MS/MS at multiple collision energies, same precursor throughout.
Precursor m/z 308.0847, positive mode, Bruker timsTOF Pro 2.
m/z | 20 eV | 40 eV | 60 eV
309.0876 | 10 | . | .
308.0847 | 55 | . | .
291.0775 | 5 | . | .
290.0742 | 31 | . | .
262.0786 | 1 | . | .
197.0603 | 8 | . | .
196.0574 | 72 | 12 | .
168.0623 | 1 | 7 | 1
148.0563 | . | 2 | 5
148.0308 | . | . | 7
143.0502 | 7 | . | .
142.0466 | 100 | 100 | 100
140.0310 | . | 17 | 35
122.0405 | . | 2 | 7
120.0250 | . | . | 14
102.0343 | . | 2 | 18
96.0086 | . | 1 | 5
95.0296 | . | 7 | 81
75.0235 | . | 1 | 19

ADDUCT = [M+H]+
FORMULA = C14H11F2N3O3
SMILES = O=C(NC1CCN(c2c(F)cccc2F)C1=O)c1ccon1
